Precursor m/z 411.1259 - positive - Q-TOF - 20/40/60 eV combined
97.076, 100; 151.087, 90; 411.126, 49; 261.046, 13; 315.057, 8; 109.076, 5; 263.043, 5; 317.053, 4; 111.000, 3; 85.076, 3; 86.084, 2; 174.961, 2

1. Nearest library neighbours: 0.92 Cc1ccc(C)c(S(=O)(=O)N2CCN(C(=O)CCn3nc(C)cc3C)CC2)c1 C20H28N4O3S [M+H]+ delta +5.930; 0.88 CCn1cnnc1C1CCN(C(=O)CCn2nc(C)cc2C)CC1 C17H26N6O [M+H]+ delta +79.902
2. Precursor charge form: [M+H]+
3. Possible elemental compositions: C18H20ClF5N2O (+0.5 ppm), C18H23ClN4O3S (+1.7 ppm), C14H16F2N10OS (-2.7 ppm), C18H19F5O5 (+8.2 ppm), C12H28ClFN4O4S2 (-9.3 ppm); 214 CHNOPSFCl formulas within 10 ppm
4. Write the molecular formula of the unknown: C18H23ClN4O3S
5. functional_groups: amide; sulfonamide; benzene ring; piperazine; pyrazole; aryl chloride
6. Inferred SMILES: Cc1cc(C)n(CCC(=O)N2CCN(S(=O)(=O)c3ccc(Cl)cc3)CC2)n1
